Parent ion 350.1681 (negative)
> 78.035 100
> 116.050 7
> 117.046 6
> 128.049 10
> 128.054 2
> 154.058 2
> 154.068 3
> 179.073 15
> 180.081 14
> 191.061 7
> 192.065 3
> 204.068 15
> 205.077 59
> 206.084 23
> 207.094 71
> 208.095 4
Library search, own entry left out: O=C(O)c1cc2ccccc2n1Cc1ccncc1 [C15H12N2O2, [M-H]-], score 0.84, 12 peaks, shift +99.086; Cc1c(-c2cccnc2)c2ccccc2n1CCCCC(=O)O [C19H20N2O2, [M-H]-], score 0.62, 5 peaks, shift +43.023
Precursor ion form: [M-H]-
Neutral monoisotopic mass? 351.1747
Formulas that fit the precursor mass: C15H30ClN3O2S (+1.9 ppm), C21H22FN3O (+2.0 ppm), C19H27FNO2P (-2.8 ppm), C13H26F5N3S (-3.9 ppm), C14H27FN3O4P (+8.7 ppm); 41 CHNOPSFCl formulas within 10 ppm
Empirical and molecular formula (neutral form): C21H22FN3O
Annotated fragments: 205.077 C14H9N2-; 128.049 C9H6N-; 78.035 C5H4N-
Seeing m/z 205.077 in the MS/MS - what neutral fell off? C7H12FNO
Resolved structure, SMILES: O=C(NCCC1(F)CCC1)c1cc2ccccc2n1Cc1ccncc1
Instrument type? Bruker timsTOF Pro 2
Collision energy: 60 eV
CCS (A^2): 188.3
